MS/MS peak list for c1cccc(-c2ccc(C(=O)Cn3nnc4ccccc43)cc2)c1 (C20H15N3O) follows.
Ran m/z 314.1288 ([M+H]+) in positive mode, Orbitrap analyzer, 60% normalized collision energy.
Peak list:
167.0854: 100 "C13H11+" | 152.0618: 12 "C12H8+" | 165.0698: 11 "C13H9+" | 166.0777: 4 "C13H10+" | 181.0647: 2 "C13H9O+"
